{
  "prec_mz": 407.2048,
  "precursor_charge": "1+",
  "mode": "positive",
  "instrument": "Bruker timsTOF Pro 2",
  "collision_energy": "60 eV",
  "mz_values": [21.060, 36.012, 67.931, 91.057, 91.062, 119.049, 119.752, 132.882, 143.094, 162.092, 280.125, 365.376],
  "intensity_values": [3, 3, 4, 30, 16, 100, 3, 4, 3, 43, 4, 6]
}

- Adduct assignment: [M+Na]+
- State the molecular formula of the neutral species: C21H28N4O3
- What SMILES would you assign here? CN(C)C(=O)c1cccc(CN2CCCCC2c2nnc(C3CCCO3)o2)c1
